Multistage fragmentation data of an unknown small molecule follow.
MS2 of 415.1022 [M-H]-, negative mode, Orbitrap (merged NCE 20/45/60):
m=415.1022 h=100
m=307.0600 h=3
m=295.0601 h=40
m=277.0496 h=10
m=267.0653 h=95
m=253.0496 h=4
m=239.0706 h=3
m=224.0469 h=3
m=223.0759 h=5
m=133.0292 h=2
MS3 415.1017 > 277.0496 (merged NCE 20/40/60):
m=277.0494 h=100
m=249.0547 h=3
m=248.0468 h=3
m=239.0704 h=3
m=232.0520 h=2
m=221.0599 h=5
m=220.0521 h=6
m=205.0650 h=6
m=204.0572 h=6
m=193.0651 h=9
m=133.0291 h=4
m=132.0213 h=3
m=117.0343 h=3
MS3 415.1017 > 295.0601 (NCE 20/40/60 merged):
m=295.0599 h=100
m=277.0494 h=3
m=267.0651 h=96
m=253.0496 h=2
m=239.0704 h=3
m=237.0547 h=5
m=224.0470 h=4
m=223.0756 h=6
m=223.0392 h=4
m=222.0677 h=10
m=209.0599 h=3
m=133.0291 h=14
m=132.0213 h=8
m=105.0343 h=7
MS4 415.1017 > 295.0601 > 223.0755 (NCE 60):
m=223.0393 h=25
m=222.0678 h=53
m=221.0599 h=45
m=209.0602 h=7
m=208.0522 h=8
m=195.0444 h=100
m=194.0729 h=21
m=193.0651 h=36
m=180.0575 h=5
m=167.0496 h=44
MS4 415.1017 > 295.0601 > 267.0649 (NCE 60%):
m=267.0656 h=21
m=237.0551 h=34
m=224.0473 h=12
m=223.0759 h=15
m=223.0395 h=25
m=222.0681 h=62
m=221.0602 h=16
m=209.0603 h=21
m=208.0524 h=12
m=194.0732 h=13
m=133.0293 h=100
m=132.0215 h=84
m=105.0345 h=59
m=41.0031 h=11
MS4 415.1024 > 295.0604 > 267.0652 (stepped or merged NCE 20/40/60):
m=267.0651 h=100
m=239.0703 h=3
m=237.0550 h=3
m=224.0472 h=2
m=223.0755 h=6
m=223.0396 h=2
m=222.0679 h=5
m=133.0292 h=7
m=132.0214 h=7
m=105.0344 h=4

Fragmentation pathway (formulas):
C21H19O9- -(C4H10O5)-> C17H9O4-
C21H19O9- -(C4H8O4)-> C17H11O5- -(C2O3)-> C15H11O2-
C21H19O9- -(C4H8O4)-> C17H11O5- -(CO)-> C16H11O4-
C21H19O9- -(C4H8O4)-> C17H11O5- -(CO)-> C16H11O4-
FORMULA	C21H20O9
CLASS	Isoflavonoids / Isoflavonoid C-glycosides
SMILES	c1(C2OC(CO)C(O)C(O)C2O)c(O)ccc2c(=O)c(-c3ccc(O)cc3)coc12
NAME	Puerarin
